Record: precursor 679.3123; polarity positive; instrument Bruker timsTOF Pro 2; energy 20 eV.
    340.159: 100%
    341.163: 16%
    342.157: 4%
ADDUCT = [2M+H]+
FORMULA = C17H23ClFN3O
PRECURSOR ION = C34H47Cl2F2N6O2+
